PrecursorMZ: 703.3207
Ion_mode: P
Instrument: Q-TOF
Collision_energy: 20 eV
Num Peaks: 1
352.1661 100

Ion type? [2M+H]+
Calc. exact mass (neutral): 351.1583
Provide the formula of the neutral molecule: C20H21N3O3
